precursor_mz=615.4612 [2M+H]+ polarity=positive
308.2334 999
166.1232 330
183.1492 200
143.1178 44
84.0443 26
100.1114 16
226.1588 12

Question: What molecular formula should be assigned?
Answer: C17H29N3O2
Question: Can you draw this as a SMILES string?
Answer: O=C(NC1CCCCC1)NC1CC(=O)N(C2CCCCC2)C1
Question: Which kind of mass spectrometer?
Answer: Bruker timsTOF Pro 2
Question: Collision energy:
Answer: stepped 20/40/60 eV
Question: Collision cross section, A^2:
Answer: 257.9
